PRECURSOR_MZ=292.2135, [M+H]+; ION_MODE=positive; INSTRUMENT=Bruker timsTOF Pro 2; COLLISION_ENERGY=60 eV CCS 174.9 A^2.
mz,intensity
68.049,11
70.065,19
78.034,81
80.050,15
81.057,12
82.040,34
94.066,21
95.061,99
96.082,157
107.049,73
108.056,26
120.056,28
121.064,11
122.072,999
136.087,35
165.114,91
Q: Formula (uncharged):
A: C15H25N5O
Q: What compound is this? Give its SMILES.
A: CC1CCCCN1C(=O)CN1CCC(c2nnc[nH]2)CC1
Q: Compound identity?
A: 1-(2-methylpiperidin-1-yl)-2-[4-(4H-1,2,4-triazol-3-yl)piperidin-1-yl]ethan-1-one
